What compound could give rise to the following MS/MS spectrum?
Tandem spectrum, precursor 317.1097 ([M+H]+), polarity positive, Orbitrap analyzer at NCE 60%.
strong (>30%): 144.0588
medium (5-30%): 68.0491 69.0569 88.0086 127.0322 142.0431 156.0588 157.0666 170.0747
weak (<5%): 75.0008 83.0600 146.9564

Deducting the [M+H]+ adduct from the precursor gives 317.1097 - 1.0073 = 316.1024 Da.
Formula: C12H20N4O2S2, -1.1 ppm, RDBE 5 (one of 32 candidates at 5 ppm).
So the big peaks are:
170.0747 C7H12N3S+, loss of C5H9NO2S
157.0666 C6H11N3S+, loss of C6H10NO2S
156.0588 C6H10N3S+, loss of C6H11NO2S
144.0588 C5H10N3S+, loss of C7H11NO2S
142.0431 C5H8N3S+, loss of C7H13NO2S
127.0322 C5H7N2S+, loss of C7H14N2O2S
83.0600 C4H7N2+, loss of C8H14N2O2S2
69.0569 C4H7N+, loss of C8H14N3O2S2
68.0491 C4H6N+, loss of C8H15N3O2S2
Annotation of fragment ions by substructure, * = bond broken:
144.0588 *N(*)c1nnc(C(C)C)s1
142.0431 *N(*)c1nnc(C(C)C)s1
127.0322 *c1nnc(C(C)C)s1
83.0600 *N1CCN(*)CC1
Candidate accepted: CC(C)c1nnc(N2CCN(S(=O)(=O)C3CC3)CC2)s1, C12H20N4O2S2.
